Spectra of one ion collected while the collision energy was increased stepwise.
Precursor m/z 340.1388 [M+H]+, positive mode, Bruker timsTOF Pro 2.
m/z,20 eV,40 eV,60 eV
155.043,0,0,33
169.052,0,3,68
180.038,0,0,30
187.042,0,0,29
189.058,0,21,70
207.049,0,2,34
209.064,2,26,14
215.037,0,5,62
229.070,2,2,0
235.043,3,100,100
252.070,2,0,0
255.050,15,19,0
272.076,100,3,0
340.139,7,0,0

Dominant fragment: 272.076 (C10H9F3N5O+) at low energy, 235.043 (C10H5F2N4O+) at high energy.
Formula: C15H16F3N5O
Smiles: CC1(NC(=O)Nc2ccn(-c3ncccc3C(F)(F)F)n2)CCC1
